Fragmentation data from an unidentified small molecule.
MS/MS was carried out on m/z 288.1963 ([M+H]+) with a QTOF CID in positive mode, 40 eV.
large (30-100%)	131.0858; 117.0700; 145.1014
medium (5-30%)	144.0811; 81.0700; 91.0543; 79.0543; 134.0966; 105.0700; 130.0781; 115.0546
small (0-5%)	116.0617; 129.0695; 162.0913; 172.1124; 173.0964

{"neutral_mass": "287.1885", "precursor_ion": "C18H26NO2+", "fragments": "145.1014 C11H13+; 131.0858 C10H11+; 117.0700 C9H9+", "formula": "C18H25NO2", "rdbe": "7", "groups": "amide, alcohol, benzene ring", "smiles": "Cc1cccc(C2(C(=O)NC3CCC(O)CC3)CCC2)c1"}
